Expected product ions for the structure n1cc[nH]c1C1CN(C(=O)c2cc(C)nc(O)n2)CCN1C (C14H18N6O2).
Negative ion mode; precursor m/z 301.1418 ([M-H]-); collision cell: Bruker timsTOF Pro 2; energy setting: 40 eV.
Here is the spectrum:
81.045 | 12,
91.029 | 4,
108.056 | 4,
109.040 | 100,
118.041 | 7,
132.057 | 4,
165.055 | 2,
166.062 | 2,
215.058 | 2
CCS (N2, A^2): 179.5
